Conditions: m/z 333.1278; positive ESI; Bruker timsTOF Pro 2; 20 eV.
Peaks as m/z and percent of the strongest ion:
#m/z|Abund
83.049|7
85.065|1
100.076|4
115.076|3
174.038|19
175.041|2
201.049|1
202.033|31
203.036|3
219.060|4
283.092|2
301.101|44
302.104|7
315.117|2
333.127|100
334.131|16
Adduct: [M+H]+
Formula: C17H20N2O3S
Smiles: C1(NC(=O)Cc2csc(-c3ccccc3)n2)COCCC1OC
